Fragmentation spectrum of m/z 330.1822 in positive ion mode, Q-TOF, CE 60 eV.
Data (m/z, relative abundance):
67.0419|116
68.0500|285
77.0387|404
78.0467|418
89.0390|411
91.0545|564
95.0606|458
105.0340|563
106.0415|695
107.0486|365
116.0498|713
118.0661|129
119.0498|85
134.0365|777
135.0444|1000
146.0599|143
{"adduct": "[M+H]+", "formula": "C18H23N3O3", "smiles": "Cc1ccc(OCc2nc(C3CC3)no2)c(C(=O)NCC(C)C)c1"}
